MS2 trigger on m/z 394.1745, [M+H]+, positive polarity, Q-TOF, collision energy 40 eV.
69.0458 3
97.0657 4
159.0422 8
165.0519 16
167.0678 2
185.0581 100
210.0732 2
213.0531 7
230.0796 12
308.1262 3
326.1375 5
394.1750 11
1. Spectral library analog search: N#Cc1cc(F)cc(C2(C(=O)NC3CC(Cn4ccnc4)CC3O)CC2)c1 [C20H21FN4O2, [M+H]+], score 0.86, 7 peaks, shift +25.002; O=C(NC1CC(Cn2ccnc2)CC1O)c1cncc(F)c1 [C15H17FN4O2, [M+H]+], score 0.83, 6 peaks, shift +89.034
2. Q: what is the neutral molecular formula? C20H22F3N3O2
3. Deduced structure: O=C(NC1CC(Cn2ccnc2)CC1O)C1(c2cccc(C(F)(F)F)c2)CC1
